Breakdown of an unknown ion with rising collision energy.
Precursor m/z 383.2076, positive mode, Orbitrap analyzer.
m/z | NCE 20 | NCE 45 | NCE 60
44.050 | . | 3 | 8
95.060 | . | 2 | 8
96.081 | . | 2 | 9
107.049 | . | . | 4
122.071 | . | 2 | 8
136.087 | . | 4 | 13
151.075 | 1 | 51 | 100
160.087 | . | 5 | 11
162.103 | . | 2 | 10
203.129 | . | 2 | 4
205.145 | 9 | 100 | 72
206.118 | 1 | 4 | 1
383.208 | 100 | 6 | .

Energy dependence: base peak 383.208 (C21H27N4O3+) at low CE -> 151.075 (C9H11O2+) at high CE.
{"adduct": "[M+H]+", "fragments": "205.145 C11H17N4+; 162.103 C9H12N3+; 160.087 C9H10N3+; 151.075 C9H11O2+; 136.087 C7H10N3+", "formula": "C21H26N4O3", "smiles": "COc1ccc(CC(=O)N2CC3CN(c4nccc(C)n4)CC3C2)cc1OC"}
